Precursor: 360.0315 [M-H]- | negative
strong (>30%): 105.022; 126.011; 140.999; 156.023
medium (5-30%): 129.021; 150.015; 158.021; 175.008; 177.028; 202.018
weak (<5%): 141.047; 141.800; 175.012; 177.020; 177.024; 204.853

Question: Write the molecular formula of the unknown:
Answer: C17H13Cl2N3O2
Question: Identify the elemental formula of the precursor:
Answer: C17H12Cl2N3O2-
Question: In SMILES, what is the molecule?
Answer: COc1ccc(Cl)c(NC(=O)c2cnn(-c3cccc(Cl)c3)c2)c1
Question: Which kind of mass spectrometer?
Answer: Bruker timsTOF Pro 2
Question: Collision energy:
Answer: 60 eV
Question: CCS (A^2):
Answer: 206.5
